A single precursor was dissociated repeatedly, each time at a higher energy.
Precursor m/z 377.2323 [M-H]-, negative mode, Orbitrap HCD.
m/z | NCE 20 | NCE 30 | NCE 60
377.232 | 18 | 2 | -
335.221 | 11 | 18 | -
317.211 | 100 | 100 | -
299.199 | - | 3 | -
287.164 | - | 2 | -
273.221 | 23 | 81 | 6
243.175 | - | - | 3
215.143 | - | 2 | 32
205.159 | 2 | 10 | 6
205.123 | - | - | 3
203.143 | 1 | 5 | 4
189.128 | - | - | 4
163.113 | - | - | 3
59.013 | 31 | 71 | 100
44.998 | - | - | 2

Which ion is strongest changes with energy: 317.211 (C20H29O3-) at the low end, 59.013 (C2H3O2-) at the high end.
Main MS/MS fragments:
335.221 C20H31O4-; 317.211 C20H29O3-; 273.221 C19H29O-; 215.143 C15H19O-; 205.159 C14H21O-; 59.013 C2H3O2-
Molecular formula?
C22H34O5
Top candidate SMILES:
CC(=O)OC1C(=O)C(C)=C(CCC(C)CC(=O)O)C2(C)CCCC(C)(C)C12
